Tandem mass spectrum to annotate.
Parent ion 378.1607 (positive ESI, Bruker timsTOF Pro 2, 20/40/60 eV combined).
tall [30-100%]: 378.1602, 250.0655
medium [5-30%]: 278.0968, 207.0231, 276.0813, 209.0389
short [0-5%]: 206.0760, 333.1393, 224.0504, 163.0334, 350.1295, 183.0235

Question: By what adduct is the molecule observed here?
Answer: [M+H]+
Question: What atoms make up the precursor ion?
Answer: C17H24N5O3S+
Question: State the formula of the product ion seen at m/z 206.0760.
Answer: C10H12N3S+
Question: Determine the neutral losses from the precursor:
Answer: C2H4 (ethylene) to 350.1295; CH3NO (formamide (or NH3 + CO)) to 333.1393
Question: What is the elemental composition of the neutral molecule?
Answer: C17H23N5O3S
Question: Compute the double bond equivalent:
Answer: 9
Question: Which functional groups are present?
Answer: ester; amide; tertiary amine; aniline nitrogen; piperazine; thiophene; pyrimidine
Question: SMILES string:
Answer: CCOC(=O)c1sc2nc(C)nc(N3CCN(CC(N)=O)CC3)c2c1C
